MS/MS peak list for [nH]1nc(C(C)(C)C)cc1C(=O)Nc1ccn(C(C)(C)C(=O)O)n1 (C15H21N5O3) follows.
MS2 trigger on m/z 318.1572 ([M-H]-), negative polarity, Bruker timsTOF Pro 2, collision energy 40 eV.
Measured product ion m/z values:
# +++ [30-100%]
108.0206, 123.0931, 166.0991, 232.1210
# ++ [5-30%]
191.0944
# + [0-5%]
81.0441, 148.0899
CCS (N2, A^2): 182.6
